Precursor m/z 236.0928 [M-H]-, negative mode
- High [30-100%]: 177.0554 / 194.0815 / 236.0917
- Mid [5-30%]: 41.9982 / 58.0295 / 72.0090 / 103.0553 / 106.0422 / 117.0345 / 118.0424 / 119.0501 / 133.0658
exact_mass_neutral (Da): 237.1001. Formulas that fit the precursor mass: C12H15NO4 (-0.1 ppm), C10H17F2NOS (+0.8 ppm), C7H16ClN5O2 (+3.5 ppm), C6H16N5O3P (+4.2 ppm), C9H16FNO5 (-5.0 ppm). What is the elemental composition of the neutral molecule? C12H15NO4. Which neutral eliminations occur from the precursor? C2H2O (ketene) to 194.0815. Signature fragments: 41.9982 = cyanate. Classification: Carboxylic acids and derivatives / Amino acids, peptides, and analogues. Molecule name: 2-acetamido-3-(4-methoxyphenyl)propanoic Acid. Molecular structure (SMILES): COc1ccc(CC(NC(C)=O)C(=O)O)cc1. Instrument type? Orbitrap ID-X, MSn scans merged into one pseudo-MS2. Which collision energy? NCE 20/30/40/60 merged.
